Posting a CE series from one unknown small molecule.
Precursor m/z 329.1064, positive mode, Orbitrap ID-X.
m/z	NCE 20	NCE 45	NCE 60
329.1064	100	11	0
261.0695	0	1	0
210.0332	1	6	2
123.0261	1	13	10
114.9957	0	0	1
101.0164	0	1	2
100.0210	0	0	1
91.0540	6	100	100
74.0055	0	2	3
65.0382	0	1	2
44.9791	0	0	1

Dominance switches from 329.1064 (C16H17N4O2S+) to 91.0540 (C7H7+) across the collision energy range.
The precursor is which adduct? [M+H]+. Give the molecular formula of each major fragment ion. 91.0540 C7H7+. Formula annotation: C16H16N4O2S. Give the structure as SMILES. C(c1ccccc1)N1C(=O)C2CN(c3nc(C)ns3)CC2C1=O.
